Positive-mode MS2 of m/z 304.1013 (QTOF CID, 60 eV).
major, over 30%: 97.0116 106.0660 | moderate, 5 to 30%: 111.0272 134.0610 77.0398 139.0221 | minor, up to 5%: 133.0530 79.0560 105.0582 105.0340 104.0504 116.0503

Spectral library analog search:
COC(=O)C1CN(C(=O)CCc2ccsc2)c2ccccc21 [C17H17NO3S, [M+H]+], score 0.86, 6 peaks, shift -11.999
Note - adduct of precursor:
[M+H]+
So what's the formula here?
C16H17NO3S
Predicted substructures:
ester; amide; methoxy; benzene ring; thiophene
Tentative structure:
N(C(=O)CCc1ccsc1)c1ccccc1CC(=O)OC
